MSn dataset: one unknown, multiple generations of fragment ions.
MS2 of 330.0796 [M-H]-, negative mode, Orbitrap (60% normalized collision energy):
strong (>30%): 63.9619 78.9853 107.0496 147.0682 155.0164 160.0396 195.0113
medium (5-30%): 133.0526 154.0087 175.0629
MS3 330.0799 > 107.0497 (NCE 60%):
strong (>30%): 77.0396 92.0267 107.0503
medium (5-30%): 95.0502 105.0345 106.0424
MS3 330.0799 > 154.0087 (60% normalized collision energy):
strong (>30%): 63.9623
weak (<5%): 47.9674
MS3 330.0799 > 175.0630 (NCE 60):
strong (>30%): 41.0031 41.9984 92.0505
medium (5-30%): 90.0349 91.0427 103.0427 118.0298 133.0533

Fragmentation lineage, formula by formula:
C17H16NO4S- -(C10H9NO3S)-> C7H7O-
C17H16NO4S- -(C10H10NO2)-> C7H6O2S-
C17H16NO4S- -(C7H7O2S)-> C10H9NO2-
Formula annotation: C17H17NO4S
Structure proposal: c1cc(S(=O)(=O)CC(=O)c2ccc(NC(C)=O)cc2)ccc1C
Which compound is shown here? N-(4-{2-[(4-methylphenyl)sulfonyl]acetyl}phenyl)acetamide
